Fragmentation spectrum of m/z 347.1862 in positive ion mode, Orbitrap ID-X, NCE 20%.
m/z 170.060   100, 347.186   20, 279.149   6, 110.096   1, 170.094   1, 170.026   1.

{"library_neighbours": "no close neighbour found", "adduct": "[M+H]+", "candidate_formulas": "C13H23F5N4O (-0.8 ppm), C21H22N4O (-1.3 ppm), C20H26O5 (+2.6 ppm), C15H27ClF4N2 (-2.8 ppm), C18H31FOS2 (-3.2 ppm); 22 CHNOPSFCl formulas within 5 ppm", "formula": "C21H22N4O", "groups": "amide; benzene ring; piperidine; pyrrolidine; pyrazole", "smiles": "O=C(c1ccc(-n2cccc2)cc1)N1C2CCC1CC(n1cccn1)C2"}
